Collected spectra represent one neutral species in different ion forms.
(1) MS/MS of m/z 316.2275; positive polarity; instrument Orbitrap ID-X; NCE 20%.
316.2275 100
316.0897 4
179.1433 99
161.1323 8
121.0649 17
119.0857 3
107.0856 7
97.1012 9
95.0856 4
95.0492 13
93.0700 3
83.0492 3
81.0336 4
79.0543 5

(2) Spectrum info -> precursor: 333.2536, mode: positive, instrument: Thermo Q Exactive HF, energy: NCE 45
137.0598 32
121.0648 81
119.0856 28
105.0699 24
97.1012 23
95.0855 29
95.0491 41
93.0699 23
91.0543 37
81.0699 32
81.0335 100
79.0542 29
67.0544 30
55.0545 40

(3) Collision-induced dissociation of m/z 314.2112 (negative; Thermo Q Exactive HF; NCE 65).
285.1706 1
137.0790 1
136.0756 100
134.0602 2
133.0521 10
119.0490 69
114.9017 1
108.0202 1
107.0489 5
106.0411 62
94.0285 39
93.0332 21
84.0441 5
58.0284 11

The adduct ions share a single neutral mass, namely 315.2202 from 316.2275 as [M+H]+; 315.2198 from 333.2536 as [M+NH4]+; 315.2185 from 314.2112 as [M-H]-.
What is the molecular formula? C20H29NO2. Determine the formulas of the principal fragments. from the [M+NH4]+ precursor, 121.0648 C8H9O+; 95.0491 C6H7O+; 91.0543 C7H7+; 81.0335 C5H5O+; 55.0545 C4H7+. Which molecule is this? (2E,4E)-N-[2-(4-hydroxyphenyl)ethyl]dodeca-2,4-dienamide. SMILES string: CCCCCCCC=CC=CC(=O)NCCc1ccc(O)cc1.
